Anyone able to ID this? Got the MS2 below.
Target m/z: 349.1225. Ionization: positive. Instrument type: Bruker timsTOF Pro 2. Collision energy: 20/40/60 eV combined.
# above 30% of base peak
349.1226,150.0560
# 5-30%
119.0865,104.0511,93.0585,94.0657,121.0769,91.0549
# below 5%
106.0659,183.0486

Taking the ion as [M+H]+, the neutral mass is 349.1225 - 1.0073 = 348.1152 Da.
Candidates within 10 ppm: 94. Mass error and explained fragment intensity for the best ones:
C10H20N8O2S2 +0.5 ppm, 100%
C12H15F3N6O3 -1.6 ppm, 100%
C15H14F2N6O2 +1.7 ppm, 100%
C17H20N2O4S +2.4 ppm, 100%
Coverage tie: C17H20N2O4S and C10H20N8O2S2. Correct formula C17H20N2O4S, mass error +2.4 ppm, RDBE 9.
Formulas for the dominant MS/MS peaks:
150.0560 C8H8NO2+, loss of C9H13NO2S
121.0769 C7H9N2+, loss of C10H12O4S
119.0865 C9H11+, loss of C8H10N2O4S
104.0511 C7H6N+, loss of C10H15NO4S
94.0657 C6H8N+, loss of C11H13NO4S
93.0585 C6H7N+, loss of C11H14NO4S
91.0549 C7H7+, loss of C10H14N2O4S
Substructures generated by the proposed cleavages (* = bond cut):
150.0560 *C(Cc1ccncc1)C(=O)O
121.0769 *NC(*)Cc1ccncc1
119.0865 *c1c(C)cc(C)cc1C
104.0511 *C(*)Cc1ccncc1
It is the C17H20N2O4S compound drawn as Cc1cc(C)c(S(=O)(=O)NC(Cc2ccncc2)C(=O)O)c(C)c1.
